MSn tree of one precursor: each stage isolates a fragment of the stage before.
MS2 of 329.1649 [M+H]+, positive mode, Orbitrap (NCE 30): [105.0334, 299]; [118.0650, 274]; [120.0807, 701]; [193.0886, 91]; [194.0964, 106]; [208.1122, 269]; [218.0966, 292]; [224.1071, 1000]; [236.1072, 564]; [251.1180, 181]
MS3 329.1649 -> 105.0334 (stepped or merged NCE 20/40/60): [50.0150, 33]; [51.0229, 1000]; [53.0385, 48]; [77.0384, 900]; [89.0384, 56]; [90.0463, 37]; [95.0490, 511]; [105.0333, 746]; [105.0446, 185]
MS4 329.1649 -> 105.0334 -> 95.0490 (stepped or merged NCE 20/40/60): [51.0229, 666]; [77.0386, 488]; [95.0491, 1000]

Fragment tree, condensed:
C22H21N2O+ -(C15H16N2)-> C7H5O+
What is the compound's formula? C22H20N2O. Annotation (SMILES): O=C(c1ccccc1)C1N(c2ccccc2)CCN1c1ccccc1. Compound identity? (1,3-Diphenyl-2-imidazolidinyl)(phenyl)methanone.
